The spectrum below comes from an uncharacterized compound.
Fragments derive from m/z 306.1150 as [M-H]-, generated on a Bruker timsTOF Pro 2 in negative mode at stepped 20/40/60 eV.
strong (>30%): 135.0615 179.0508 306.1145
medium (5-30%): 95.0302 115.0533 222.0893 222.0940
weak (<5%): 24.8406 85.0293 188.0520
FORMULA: C16H18FNO4
SMILES: O=C(O)CC1CN(C(=O)C2(c3cccc(F)c3)CC2)CCO1
